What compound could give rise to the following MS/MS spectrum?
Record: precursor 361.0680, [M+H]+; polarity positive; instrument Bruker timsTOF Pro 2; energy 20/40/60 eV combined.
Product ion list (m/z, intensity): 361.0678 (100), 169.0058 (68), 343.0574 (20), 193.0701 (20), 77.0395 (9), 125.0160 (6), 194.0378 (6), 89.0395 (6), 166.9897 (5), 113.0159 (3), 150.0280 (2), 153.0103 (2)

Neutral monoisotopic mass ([M+H]+): 361.0680 - 1.0073 = 360.0607 Da
Elemental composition C14H12ClF3N4O2 (+1.8 ppm, RDBE 9), picked from 148 formulas within 10 ppm.
Main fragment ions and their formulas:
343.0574 C14H11ClF3N4O+, loss of water (H2O)
193.0701 C6H8F3N4+, loss of C8H5ClO2
169.0058 C8H6ClO2+, loss of C6H7F3N4
166.9897 C8H4ClO2+, loss of C6H9F3N4
Candidate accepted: O=C(O)c1cccc(Cl)c1CN1CCn2c(nnc2C(F)(F)F)C1, C14H12ClF3N4O2.
